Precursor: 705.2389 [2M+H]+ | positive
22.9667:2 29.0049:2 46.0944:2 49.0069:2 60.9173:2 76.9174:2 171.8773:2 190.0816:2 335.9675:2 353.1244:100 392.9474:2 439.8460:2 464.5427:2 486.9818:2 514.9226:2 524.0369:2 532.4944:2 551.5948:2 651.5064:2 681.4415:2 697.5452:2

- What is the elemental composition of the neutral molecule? C16H15F3N4O2
- Unsaturation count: 10
- Chemical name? 1-(3-methylpyridazin-4-yl)-3-{1-[3-(trifluoromethoxy)phenyl]cyclopropyl}urea
- 2D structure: Cc1nnccc1NC(=O)NC1(c2cccc(OC(F)(F)F)c2)CC1
- Which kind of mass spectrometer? Bruker timsTOF Pro 2
- Collision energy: 20 eV
- CCS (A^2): 268.9
